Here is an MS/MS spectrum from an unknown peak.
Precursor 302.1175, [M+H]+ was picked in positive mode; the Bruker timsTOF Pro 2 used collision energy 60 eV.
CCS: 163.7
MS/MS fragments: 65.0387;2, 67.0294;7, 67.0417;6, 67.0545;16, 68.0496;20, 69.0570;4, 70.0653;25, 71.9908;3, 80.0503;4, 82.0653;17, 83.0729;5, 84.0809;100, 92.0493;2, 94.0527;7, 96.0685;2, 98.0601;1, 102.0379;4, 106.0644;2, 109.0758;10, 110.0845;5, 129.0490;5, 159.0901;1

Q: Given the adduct [M+H]+, what is the neutral mass? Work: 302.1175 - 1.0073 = 301.1102 Da.
Of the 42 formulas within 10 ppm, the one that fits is C12H19N3O4S (+2.0 ppm, RDBE 5).
Explaining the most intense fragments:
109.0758 C6H9N2+, loss of C6H11NO4S
84.0809 C5H10N+, loss of C7H10N2O4S
82.0653 C5H8N+, loss of C7H12N2O4S
70.0653 C4H8N+, loss of C8H12N2O4S; pyrrolinium (proline/pyrrolidine immonium)
68.0496 C4H6N+, loss of C8H14N2O4S
67.0545 C5H7+, loss of C7H13N3O4S
67.0294 C3H3N2+, loss of C9H17NO4S
Q: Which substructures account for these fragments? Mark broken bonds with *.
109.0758 *c1c[nH]c(C(C)C)n1
84.0809 *C1CCC(C)N1*
82.0653 *C1CCC(C)N1*
67.0294 *c1c[nH]c(*)n1
Spectrum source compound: CC(C)c1nc(S(=O)(=O)N2C(C)CCC2C(=O)O)c[nH]1, C12H19N3O4S.
